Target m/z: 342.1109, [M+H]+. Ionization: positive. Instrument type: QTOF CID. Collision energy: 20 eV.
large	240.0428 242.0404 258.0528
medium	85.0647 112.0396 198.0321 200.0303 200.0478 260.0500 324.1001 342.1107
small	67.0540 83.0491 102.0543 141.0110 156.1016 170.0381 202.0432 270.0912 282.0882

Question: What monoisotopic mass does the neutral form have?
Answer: 341.1030
Question: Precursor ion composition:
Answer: C16H21ClNO5+
Question: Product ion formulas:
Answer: 324.1001 C16H19ClNO4+, 258.0528 C11H13ClNO4+, 240.0428 C11H11ClNO3+, 200.0478 C9H11ClNO2+, 198.0321 C9H9ClNO2+, 112.0396 C5H6NO2+, 85.0647 C5H9O+
Question: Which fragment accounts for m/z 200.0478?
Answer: C9H11ClNO2+
Question: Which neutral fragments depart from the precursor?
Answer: H2O (water) to 324.1001
Question: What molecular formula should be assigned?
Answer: C16H20ClNO5
Question: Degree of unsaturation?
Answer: 7
Question: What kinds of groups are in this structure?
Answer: carboxylic acid; amide; benzene ring; aryl chloride
Question: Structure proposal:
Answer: O=C(O)CCN(C(=O)COc1ccccc1Cl)C1CCOCC1
